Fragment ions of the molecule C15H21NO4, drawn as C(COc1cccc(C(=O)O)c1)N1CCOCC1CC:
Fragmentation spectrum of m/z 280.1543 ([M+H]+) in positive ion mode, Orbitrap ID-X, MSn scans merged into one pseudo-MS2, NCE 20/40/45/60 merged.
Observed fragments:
strong (>30%): 280.1543 [C15H22NO4+]
medium (5-30%): 42.0338 [C2H4N+] 55.0541 [C4H7+] 56.0494 [C3H6N+] 70.0650 [C4H8N+] 86.0598 [C4H8NO+] 142.1225 [C8H16NO+] 172.0758 [C11H10NO+] 208.0969 [C11H14NO3+]
weak (<5%): 88.0756 [C4H10NO+] 91.0540 [C7H7+] 100.0756 [C5H10NO+]
